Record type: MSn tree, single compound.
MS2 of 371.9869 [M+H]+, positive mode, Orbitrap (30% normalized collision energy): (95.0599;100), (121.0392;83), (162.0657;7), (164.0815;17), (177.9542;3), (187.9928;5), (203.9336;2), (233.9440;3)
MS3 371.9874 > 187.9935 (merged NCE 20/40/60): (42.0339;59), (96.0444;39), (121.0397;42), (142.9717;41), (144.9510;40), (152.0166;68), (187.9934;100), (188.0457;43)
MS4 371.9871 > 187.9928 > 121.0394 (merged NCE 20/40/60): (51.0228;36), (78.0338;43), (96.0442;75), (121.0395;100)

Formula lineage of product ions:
C13H11ClN3O4S2+ -(C6H4N2O3S)-> C7H7ClNOS+
1. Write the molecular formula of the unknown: C13H10ClN3O4S2
2. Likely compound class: Amino acids, peptides, and analogues
3. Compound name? Lornoxicam
4. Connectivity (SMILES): CN1C(C(=O)Nc2ccccn2)=C(O)c2sc(Cl)cc2S1(=O)=O
